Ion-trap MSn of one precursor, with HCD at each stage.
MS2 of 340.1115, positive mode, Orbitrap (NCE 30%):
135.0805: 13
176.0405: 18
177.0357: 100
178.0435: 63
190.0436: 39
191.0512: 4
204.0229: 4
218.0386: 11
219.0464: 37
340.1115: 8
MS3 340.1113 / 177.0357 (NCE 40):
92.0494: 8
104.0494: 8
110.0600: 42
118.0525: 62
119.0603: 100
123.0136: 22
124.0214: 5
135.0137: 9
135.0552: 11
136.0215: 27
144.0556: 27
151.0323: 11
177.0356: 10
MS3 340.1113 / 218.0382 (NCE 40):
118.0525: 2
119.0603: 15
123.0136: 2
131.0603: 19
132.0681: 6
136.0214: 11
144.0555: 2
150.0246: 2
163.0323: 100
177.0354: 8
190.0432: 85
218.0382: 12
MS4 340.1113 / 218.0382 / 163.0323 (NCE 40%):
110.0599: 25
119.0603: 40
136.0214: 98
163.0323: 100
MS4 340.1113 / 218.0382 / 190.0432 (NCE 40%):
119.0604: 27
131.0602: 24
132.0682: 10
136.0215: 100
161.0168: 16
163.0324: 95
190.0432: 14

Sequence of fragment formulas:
C18H18N3O2S+, minus C10H11O2 gives C8H7N3S+
C18H18N3O2S+, minus C8H10O gives C10H8N3OS+, minus C2HNO gives C8H7N2S+
C18H18N3O2S+, minus C8H10O gives C10H8N3OS+, minus CO gives C9H8N3S+
{"adduct": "[M+H]+", "formula": "C18H17N3O2S", "smiles": "Cc1ccc(OCC(=O)Nc2ncc(-c3ccccn3)s2)c(C)c1"}
